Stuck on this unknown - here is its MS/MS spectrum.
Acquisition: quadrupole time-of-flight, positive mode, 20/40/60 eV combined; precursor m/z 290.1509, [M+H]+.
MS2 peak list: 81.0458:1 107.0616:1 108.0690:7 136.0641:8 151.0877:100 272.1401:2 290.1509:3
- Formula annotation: C15H19N3O3
- Best-matching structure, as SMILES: COc1ccc(O)c(NC(=O)c2cc(C(C)C)n(C)n2)c1
